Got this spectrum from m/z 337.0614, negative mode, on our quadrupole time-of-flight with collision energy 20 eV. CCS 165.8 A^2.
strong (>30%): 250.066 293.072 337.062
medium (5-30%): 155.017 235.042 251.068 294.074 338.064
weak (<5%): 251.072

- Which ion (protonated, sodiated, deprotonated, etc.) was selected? [M-H]-
- Determine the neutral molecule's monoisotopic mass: 338.0685
- Assigned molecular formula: C13H14N4O5S
- What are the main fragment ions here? 293.072 C12H13N4O3S-, 250.066 C11H12N3O2S-, 155.017 C7H7O2S-
- Determine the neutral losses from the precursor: CO2 (carbon dioxide) to 293.072
- Anyone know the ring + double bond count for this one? 9
- Functional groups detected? carboxylic acid; amide; sulfonamide; benzene ring; pyrazole
- Connectivity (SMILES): Cc1cc(S(=O)(=O)Nc2cnn(CC(N)=O)c2)ccc1C(=O)O
- Putative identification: 4-{[1-(carbamoylmethyl)-1H-pyrazol-4-yl]sulfamoyl}-2-methylbenzoic acid
